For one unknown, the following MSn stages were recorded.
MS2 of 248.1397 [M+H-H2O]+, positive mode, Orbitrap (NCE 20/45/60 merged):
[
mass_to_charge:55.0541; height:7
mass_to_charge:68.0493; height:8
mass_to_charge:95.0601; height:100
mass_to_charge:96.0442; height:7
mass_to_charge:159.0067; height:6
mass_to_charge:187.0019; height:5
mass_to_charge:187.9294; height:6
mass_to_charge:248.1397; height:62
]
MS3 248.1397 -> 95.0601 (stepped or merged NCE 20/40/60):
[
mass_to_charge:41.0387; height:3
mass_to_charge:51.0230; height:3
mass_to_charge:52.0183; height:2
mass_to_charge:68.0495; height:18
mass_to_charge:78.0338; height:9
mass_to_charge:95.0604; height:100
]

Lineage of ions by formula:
C13H18N3O2+ -(C8H11NO2)-> C5H7N2+
Question: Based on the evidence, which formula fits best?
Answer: C13H19N3O3
Question: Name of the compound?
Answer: pyroxamide
Question: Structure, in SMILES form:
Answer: O=C(CCCCCCC(=O)Nc1cccnc1)NO
